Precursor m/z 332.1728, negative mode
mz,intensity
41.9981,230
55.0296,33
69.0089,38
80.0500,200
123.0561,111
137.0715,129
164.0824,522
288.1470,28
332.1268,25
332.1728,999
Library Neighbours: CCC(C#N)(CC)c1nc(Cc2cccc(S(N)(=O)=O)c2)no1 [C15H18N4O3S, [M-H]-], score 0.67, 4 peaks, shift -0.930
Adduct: [M-H]-
Neutral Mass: 333.1801
Formula: C16H23N5O3
Fragments: 164.0824 C8H10N3O-, 80.0500 C5H6N-, 41.9981 CNO-
Smiles: O=C(NCCC1C(=O)NN=C1C)c1nn(C)c2c1CC(C)OC2C
Instrument: Orbitrap ID-X
Collision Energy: stepped or merged NCE 20/30/45/60
